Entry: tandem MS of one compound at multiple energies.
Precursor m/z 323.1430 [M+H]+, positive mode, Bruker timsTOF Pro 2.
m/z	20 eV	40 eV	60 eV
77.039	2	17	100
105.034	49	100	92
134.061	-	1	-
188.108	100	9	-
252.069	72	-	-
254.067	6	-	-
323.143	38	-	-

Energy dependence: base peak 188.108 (C12H14NO+) at low CE -> 77.039 (C6H5+) at high CE.
Question: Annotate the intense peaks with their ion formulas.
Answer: 252.069 C12H14NO3S+, 188.108 C12H14NO+, 105.034 C7H5O+, 77.039 C6H5+
Question: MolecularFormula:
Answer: C16H22N2O3S
Question: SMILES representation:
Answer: O=C(c1ccccc1)N1CCCC(S(=O)(=O)N2CCCC2)C1
